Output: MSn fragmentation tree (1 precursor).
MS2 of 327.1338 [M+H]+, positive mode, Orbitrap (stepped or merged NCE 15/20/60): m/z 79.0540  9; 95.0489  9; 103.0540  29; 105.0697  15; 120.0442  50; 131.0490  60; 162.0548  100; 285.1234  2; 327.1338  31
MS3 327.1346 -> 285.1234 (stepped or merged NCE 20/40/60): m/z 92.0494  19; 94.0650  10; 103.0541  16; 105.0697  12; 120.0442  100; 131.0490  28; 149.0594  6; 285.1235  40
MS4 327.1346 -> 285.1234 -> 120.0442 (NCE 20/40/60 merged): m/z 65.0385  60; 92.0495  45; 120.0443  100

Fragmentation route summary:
C18H19N2O4+ -(C2H2O)-> C16H17N2O3+ -(C9H11NO2)-> C7H6NO+
{"formula": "C18H18N2O4", "smiles": "CC(=O)Nc1ccc(C(=O)NCCc2ccc(C(=O)O)cc2)cc1"}
